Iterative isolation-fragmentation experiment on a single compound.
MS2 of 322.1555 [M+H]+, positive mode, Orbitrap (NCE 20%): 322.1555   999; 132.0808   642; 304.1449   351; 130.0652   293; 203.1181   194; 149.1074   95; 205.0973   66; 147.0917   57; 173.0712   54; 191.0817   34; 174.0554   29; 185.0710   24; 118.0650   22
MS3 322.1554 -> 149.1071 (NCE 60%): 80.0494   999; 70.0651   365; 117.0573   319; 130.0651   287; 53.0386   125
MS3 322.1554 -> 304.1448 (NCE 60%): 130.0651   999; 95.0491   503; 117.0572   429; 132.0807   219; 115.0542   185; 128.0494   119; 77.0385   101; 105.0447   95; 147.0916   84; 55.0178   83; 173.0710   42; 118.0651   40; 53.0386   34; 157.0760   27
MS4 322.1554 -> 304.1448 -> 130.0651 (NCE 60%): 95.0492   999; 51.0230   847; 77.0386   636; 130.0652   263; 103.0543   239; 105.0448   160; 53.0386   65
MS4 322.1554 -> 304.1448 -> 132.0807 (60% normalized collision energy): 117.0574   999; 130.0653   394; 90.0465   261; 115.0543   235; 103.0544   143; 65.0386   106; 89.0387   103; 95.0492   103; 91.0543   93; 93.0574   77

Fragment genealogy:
C19H20N3O2+ -(C10H7NO2)-> C9H13N2+
C19H20N3O2+ -(H2O)-> C19H18N3O+ -(C10H10N2O)-> C9H8N+
C19H20N3O2+ -(H2O)-> C19H18N3O+ -(C10H8N2O)-> C9H10N+
formula	C19H19N3O2
smiles	O=C(C1CC(c2ccccc2)=NO1)N1CCCC1c1cccnc1
